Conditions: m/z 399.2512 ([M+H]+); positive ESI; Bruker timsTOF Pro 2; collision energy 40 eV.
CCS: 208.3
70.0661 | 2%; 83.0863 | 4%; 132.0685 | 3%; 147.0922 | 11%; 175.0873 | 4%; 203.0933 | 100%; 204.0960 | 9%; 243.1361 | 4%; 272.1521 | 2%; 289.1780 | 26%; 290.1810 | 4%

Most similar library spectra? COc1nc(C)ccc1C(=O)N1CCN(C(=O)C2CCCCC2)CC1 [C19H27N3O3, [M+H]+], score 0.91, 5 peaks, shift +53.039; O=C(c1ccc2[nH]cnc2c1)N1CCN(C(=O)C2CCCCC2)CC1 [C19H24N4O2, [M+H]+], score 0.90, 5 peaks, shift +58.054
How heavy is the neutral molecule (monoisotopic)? 398.2430
Possible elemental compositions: C26H35FS (-1.1 ppm), C21H30N6O2 (+2.3 ppm), C17H35FN2O7 (+2.7 ppm); 53 CHNOPSFCl formulas within 10 ppm
Formula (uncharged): C21H30N6O2
What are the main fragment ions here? 289.1780 C14H21N6O+, 203.0933 C10H11N4O+, 147.0922 C9H11N2+
Tentative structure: Cc1nn(C)c(C)c1-c1cc(C(=O)NC2CCN(C(=O)C3CCCCC3)C2)[nH]n1
